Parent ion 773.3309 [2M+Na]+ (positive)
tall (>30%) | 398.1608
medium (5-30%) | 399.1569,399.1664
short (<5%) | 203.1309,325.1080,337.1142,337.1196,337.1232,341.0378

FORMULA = C18H22FN5O3
SMILES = Cn1c(N2CCC(NC(=O)CCc3cncc(F)c3)C2)cc(=O)n(C)c1=O
INSTRUMENT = Bruker timsTOF Pro 2
COLLISION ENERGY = 20/40/60 eV combined
CCS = 262.9
